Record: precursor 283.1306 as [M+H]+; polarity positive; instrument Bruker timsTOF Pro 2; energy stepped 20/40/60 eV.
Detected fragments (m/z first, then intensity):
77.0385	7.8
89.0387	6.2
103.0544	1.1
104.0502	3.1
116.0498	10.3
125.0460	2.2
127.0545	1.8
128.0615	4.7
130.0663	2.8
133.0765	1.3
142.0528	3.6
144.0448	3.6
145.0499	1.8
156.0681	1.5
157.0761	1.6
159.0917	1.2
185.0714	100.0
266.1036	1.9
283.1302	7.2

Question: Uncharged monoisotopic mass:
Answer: 282.1229
Question: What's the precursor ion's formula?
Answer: C14H15N6O+
Question: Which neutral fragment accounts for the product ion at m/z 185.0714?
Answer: C3H6N4
Question: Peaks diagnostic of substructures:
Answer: 77.0385 = phenyl
Question: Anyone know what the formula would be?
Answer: C14H14N6O
Question: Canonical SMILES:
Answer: Cc1nn(-c2ccccc2)cc1C(=O)Nc1nncn1C
